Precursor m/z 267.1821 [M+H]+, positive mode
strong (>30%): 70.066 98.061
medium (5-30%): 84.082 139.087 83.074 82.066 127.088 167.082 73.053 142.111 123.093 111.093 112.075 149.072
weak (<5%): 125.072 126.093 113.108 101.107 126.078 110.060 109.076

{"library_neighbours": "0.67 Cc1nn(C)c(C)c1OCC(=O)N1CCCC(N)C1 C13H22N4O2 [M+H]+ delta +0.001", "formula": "C13H22N4O2", "fragments": "139.087 C7H11N2O+; 98.061 C5H8NO+; 84.082 C5H10N+; 83.074 C5H9N+; 70.066 C4H8N+", "diagnostic_ions": "70.066 = pyrrolinium (proline/pyrrolidine immonium)", "smiles": "Cc1nn(C)c(C)c1OCC(=O)N1CCCC1CN", "instrument": "Bruker timsTOF Pro 2", "collision_energy": "40 eV", "ccs": "166.2"}
